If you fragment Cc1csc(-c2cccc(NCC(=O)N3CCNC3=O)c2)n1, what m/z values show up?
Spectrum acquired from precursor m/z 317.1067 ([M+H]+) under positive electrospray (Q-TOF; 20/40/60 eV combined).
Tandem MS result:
- Large (>30%): 203.064 [C11H11N2S+]; 317.107 [C15H17N4O2S+]
- Medium (5-30%): 87.056 [C3H7N2O+]; 127.051 [C5H7N2O2+]; 131.061 [C8H7N2+]; 174.038 [C10H8NS+]; 175.045 [C10H9NS+]; 176.053 [C10H10NS+]; 187.045 [C11H9NS+]; 191.064 [C10H11N2S+]; 202.053; 205.061; 231.059 [C12H11N2OS+]
- Small (<5%): 104.050 [C7H6N+]; 162.038 [C9H8NS+]; 186.038 [C11H8NS+]
